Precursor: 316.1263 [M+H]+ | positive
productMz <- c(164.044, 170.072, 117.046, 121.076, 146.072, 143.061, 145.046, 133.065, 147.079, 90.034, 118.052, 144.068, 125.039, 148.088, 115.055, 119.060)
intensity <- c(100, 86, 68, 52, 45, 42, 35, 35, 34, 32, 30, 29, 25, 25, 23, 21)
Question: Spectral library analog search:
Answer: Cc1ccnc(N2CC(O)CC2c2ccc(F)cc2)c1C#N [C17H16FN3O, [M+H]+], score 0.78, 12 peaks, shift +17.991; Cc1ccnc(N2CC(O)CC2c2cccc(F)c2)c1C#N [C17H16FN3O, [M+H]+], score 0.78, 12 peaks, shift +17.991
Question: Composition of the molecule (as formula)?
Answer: C17H15F2N3O
Question: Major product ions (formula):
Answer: 164.044 C10H6F2+; 147.079 C10H11O+; 144.068 C9H8N2+; 133.065 C9H9O+; 121.076 C7H9N2+; 119.060 C7H7N2+; 90.034 C6H4N+
Question: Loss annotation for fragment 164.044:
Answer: C7H10N3O
Question: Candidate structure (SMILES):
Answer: Cc1ccnc(N2CC(O)CC2c2ccc(F)c(F)c2)c1C#N
Question: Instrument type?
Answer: Bruker timsTOF Pro 2
Question: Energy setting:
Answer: 60 eV
Question: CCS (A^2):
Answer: 170.9
